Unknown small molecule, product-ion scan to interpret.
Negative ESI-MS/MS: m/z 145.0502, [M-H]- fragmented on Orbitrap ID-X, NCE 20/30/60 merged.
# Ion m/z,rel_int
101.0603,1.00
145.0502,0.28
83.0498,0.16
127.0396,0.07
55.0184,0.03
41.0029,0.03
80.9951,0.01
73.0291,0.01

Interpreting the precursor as [M-H]- gives M = 145.0502 + 1.0073, i.e. 146.0575 Da.
Lone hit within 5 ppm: C6H10O4; error -3.0 ppm; RDBE 2.
Can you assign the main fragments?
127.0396 C6H7O3-, loss of water (H2O)
101.0603 C5H9O2-, loss of carbon dioxide (CO2)
83.0498 C5H7O-, loss of CH2O3
55.0184 C3H3O-, loss of C3H6O3
Verdict: 2-METHYLGLUTARIC ACID, formula C6H10O4, SMILES CC(CCC(=O)O)C(=O)O.
